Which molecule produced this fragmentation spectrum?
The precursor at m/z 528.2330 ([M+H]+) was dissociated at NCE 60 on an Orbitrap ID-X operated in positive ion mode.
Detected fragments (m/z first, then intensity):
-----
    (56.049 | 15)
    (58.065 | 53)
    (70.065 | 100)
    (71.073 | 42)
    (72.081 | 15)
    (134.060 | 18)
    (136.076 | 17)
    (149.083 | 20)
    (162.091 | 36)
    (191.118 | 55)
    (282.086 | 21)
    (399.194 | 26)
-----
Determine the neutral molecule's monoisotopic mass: 527.2257. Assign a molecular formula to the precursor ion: C26H29F3N7O2+. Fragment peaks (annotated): 191.118 C11H15N2O+, 162.091 C10H12NO+, 71.073 C4H9N+, 70.065 C4H8N+, 58.065 C3H8N+. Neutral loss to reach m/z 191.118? C15H14F3N5O. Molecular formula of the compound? C26H28F3N7O2. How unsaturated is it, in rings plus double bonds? 15. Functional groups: lactam; methoxy; tertiary amine; aniline nitrogen; benzene ring; piperazine; pyrimidine. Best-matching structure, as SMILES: COc1cc(N2CCN(C)CC2)ccc1Nc1ncc2c(n1)N(C)c1ccccc1C(=O)N2CC(F)(F)F. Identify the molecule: DCLK1-IN-1.
